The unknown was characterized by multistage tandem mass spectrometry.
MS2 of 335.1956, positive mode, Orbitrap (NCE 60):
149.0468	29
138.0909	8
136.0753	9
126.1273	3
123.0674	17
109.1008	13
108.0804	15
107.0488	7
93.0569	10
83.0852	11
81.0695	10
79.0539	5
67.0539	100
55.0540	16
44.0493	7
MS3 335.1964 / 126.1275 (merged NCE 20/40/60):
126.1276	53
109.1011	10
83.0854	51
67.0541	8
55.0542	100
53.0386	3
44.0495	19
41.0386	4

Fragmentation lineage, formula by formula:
C18H27N2O4+, minus C10H11NO4 gives C8H16N+
Adduct: [M+H]+
Formula: C18H26N2O4
Smiles: C1CCCCC1C(O)CNC(=O)C(=O)Nc1cc(C)ccc1OC
